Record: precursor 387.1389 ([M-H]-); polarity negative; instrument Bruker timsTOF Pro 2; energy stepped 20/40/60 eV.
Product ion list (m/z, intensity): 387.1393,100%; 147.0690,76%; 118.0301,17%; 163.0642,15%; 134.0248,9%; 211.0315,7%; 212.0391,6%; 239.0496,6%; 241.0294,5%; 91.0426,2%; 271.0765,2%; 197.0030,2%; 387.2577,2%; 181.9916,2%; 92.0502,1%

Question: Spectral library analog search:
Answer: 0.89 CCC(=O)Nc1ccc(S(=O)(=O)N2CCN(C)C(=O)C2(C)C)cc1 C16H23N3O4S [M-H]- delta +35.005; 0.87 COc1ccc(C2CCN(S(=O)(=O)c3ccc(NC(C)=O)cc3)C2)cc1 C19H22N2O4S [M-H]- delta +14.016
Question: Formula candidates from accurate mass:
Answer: C20H24N2O4S (+1.3 ppm), C11H25ClN6O7 (-3.0 ppm), C11H29N6O3PS2 (-4.7 ppm), C13H21FN8O3S (+5.3 ppm); 126 CHNOPSFCl formulas within 10 ppm
Question: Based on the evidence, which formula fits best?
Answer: C20H24N2O4S
Question: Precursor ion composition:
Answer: C20H23N2O4S-
Question: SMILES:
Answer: CCC(=O)Nc1ccc(S(=O)(=O)N(CCO)C2CCc3ccccc32)cc1
